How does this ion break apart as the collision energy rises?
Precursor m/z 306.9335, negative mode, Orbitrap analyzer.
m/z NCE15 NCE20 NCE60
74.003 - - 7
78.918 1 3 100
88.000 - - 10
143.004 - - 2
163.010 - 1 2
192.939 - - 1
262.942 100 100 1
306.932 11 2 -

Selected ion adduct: [M-H]-. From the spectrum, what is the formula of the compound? C9H4BrF3N2O2. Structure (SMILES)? O=C(O)c1cn2cc(Br)cc(C(F)(F)F)c2n1.
